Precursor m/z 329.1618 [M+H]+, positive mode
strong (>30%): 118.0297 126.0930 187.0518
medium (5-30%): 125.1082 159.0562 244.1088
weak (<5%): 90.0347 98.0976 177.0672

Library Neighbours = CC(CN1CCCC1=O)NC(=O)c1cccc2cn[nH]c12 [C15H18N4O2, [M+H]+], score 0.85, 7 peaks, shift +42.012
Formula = C17H20N4O3
Smiles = c1c(C(=O)NC(C)CN2CCCC2=O)ccc2c(=O)[nH]c(C)nc12
Instrument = Bruker timsTOF Pro 2
Collision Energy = 40 eV
Ccs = 182.4
